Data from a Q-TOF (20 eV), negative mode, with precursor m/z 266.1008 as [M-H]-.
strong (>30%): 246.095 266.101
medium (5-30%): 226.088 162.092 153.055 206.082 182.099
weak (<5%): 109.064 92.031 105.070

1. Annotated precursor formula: C11H15F3NO3-
2. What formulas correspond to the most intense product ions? 246.095 C11H14F2NO3-, 226.088 C11H13FNO3-, 206.082 C11H12NO3-, 162.092 C10H12NO-, 153.055 C8H9O3-
3. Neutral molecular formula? C11H16F3NO3
4. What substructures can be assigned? carboxylic acid; amide; trifluoromethyl
5. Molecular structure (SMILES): C1(C(=O)N(C)CC(F)(F)F)CCCC(C(=O)O)C1
